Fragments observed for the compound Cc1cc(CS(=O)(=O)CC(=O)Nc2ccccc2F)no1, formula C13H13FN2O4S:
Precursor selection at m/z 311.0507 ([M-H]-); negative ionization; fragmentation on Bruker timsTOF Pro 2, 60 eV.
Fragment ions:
LARGE [above 30% of base peak]	82.029 [C4H4NO-] 110.041 [C6H5FN-]
MEDIUM [5-30%]	81.035 [C5H5O-] 90.035 [C6H4N-] 95.038 [C5H5NO-] 150.036 [C8H5FNO-]
SMALL [below 5%]	78.985 [CH3O2S-] 95.035 103.957 [C2O3S-] 129.052
Collision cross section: 165.6
